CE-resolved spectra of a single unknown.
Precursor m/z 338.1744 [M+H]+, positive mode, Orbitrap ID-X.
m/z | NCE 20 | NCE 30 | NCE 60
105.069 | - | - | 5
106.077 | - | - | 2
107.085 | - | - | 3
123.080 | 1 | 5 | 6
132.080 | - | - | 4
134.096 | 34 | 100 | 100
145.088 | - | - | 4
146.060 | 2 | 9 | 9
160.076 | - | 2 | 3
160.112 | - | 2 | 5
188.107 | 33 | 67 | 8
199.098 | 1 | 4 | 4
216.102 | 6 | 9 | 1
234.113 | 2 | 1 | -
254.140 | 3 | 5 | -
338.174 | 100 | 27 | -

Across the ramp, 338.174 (C21H24NO3+) is the base peak at the low end and 134.096 (C9H12N+) at the high end.
1. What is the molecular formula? C21H23NO3
2. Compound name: 3,4-dimethylphenyl 1-(3,4-dimethylphenyl)-5-oxo-3-pyrrolidinecarboxylate
3. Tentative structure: Cc1ccc(OC(=O)C2CC(=O)N(c3ccc(C)c(C)c3)C2)cc1C
